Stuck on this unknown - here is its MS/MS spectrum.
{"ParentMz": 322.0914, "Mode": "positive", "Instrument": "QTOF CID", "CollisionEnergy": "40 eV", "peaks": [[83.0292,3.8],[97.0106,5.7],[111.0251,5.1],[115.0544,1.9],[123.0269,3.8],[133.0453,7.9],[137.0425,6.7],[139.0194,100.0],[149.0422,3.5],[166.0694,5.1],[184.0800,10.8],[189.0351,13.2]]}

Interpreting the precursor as [M+H]+ gives M = 322.0914 - 1.0073, i.e. 321.0841 Da.
Elemental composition C16H16FNO3S (+2.0 ppm, RDBE 9), picked from 67 formulas within 10 ppm.
Main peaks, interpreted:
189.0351 C11H6FO2+, loss of C5H11NOS
149.0422 C9H9S+, loss of C7H8FNO3
139.0194 C7H4FO2+, loss of C9H13NOS
111.0251 C6H4FO+, loss of C10H13NO2S
97.0106 C5H5S+, loss of C11H12FNO3
83.0292 C5H4F+, loss of C11H13NO3S
Rough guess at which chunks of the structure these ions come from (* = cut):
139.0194 *C(=O)c1ccc(F)cc1O
111.0251 *c1ccc(F)cc1O
97.0106 *C(*)c1ccsc1
This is 5-fluoro-2-[(3S,4R)-3-(hydroxymethyl)-4-(thiophen-3-yl)pyrrolidine-1-carbonyl]phenol (C16H16FNO3S): O=C(c1ccc(F)cc1O)N1CC(CO)C(c2ccsc2)C1
